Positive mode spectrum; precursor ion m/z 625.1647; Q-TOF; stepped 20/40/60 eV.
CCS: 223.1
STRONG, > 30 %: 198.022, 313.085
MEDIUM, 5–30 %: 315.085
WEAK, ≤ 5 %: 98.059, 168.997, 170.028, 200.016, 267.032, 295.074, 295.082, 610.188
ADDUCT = [2M+H]+
FORMULA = C13H16N2O5S
FRAGMENTS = 313.085 C13H17N2O5S+, 198.022 C8H8NO3S+, 98.059 C5H8NO+
SMILES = CNS(=O)(=O)c1cccc(C(=O)N2CCC(C(=O)O)C2)c1
NAME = 1-[3-(methylsulfamoyl)benzoyl]pyrrolidine-3-carboxylic acid
